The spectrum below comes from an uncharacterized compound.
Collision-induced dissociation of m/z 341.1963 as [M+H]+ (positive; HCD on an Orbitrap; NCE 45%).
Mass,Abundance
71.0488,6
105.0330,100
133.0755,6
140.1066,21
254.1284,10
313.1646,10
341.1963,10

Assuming [M+H]+, subtracting the adduct gives 341.1963 - 1.0073 = 340.1890 Da for the neutral.
Exam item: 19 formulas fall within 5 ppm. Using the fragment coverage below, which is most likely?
C14H25ClN8 -0.1 ppm, 82%
C19H32OS2 -1.3 ppm, 75%
C18H28O6 +1.3 ppm, 75%
C12H21FN10O +1.9 ppm, 100%
C19H24N4O2 -2.7 ppm, 100%
Equal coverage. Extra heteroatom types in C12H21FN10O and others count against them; C19H24N4O2 stands (-2.7 ppm, RDBE 10).
Formulas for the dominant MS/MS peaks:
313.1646 C17H21N4O2+, loss of ethylene (C2H4)
254.1284 C15H16N3O+, loss of C4H9NO
140.1066 C8H14NO+, loss of C11H11N3O
133.0755 C8H9N2+, loss of C11H16N2O2
105.0330 C7H5O+, loss of C12H20N4O; benzoyl
Everything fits O=C(Nc1cn[nH]c1C1CCCN(C2CCOC2)C1)c1ccccc1, a C19H24N4O2 molecule.
